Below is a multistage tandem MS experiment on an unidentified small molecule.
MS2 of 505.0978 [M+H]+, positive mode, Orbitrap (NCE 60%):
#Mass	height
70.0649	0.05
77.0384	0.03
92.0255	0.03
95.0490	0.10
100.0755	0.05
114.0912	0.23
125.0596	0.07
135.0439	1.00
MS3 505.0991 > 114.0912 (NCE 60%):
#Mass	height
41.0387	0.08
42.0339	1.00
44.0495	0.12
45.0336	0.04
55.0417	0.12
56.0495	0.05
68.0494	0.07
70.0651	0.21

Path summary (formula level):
C23H26IN2O3+ -(C17H14INO2)-> C6H12NO+
1. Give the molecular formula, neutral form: C23H25IN2O3
2. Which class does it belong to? Indoles and derivatives / Benzoylindoles
3. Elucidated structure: COc1ccc(C(=O)c2c(C)n(CCN3CCOCC3)c3cc(I)ccc23)cc1
